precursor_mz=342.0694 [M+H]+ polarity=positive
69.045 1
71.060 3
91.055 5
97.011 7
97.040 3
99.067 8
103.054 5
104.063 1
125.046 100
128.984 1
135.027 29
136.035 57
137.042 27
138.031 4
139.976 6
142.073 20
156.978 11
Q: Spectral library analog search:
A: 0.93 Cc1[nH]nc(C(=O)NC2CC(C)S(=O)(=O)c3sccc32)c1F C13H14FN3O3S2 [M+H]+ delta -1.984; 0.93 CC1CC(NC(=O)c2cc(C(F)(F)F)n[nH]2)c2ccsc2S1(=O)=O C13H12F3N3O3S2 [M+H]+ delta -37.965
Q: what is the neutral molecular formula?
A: C12H15N5O3S2
Q: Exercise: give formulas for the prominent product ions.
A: 142.073 C4H8N5O+; 137.042 C8H9S+; 136.035 C8H8S+; 135.027 C8H7S+; 125.046 C4H5N4O+
Q: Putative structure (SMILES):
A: CC1CC(NC(=O)Nc2cn(C)nn2)c2ccsc2S1(=O)=O
Q: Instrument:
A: Bruker timsTOF Pro 2
Q: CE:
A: 40 eV
Q: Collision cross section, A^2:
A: 170.8
